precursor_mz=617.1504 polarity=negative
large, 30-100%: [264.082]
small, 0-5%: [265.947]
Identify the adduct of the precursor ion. [2M-H]-. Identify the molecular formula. C13H15N3O4S. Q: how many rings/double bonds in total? 8. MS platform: Bruker timsTOF Pro 2. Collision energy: 20 eV. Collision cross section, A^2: 226.7.
